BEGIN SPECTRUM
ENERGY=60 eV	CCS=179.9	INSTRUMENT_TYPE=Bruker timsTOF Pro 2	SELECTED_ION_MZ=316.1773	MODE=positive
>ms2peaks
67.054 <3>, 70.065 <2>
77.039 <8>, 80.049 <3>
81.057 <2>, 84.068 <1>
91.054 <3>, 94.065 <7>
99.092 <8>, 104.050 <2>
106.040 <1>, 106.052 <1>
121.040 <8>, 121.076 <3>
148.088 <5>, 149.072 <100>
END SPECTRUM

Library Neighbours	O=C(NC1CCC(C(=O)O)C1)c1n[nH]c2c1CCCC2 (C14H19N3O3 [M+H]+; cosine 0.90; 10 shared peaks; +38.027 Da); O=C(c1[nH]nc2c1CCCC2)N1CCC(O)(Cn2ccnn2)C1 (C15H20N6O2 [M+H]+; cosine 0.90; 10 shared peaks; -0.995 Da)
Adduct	[M+H]+
Candidate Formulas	C16H21N5O2 (+1.6 ppm), C13H25ClF3N3 (+3.5 ppm), C11H22ClN9 (+4.3 ppm), C13H27F2NO3S (+6.5 ppm), C14H20F3N5 (+9.3 ppm); 24 CHNOPSFCl formulas within 10 ppm
Formula	C16H21N5O2
Precursor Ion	C16H22N5O2+
Groups	amide; tertiary amine; piperazine; pyrazole
Smiles	O=C(c1[nH]nc2c1CCCC2)N1CCN(Cc2ccon2)CC1
Name	3-{4-[(1,2-oxazol-3-yl)methyl]piperazine-1-carbonyl}-4,5,6,7-tetrahydro-2H-indazole
